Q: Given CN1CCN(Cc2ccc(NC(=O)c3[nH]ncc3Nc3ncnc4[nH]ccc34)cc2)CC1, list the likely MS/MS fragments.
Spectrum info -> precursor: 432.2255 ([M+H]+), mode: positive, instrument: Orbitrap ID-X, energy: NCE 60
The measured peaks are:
S [> 30 %] at m/z 106.0648, 227.0678.
W [≤ 5 %] at m/z 118.0397, 119.0852, 136.0502, 171.0664, 200.0566.
